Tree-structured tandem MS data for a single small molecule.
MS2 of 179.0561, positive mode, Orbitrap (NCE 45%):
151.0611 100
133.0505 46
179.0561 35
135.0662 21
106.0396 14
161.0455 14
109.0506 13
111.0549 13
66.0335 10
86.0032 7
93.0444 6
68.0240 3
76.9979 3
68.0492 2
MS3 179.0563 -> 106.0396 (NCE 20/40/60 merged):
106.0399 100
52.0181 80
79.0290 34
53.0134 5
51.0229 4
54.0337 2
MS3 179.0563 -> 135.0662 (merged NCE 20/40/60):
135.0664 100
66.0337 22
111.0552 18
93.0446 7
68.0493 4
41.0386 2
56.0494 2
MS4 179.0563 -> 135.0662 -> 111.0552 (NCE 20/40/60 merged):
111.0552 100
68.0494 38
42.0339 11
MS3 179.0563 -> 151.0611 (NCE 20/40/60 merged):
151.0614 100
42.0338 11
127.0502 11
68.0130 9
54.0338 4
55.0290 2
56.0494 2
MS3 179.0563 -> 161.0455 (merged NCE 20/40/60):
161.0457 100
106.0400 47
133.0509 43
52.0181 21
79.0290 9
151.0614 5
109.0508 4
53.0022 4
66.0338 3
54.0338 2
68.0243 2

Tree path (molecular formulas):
C7H7N4O2+ -(CO2)-> C6H7N4+
C7H7N4O2+ -(CO)-> C6H7N4O+
C7H7N4O2+ -(H2O)-> C7H5N4O+
1. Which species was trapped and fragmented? [M+H]+
2. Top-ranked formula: C7H6N4O2
3. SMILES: C(=O)(O)c1cn2ncnc2nc1C
